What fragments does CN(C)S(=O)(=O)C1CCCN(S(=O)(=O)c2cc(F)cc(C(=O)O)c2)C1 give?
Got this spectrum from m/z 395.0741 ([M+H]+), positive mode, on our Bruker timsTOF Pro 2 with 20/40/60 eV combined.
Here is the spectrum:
[83.0302, 0.14; 83.0738, 0.03; 139.0199, 0.29; 167.0260, 0.09; 202.9817, 0.16; 232.0086, 0.16; 286.0551, 1.00]
CCS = 191.7
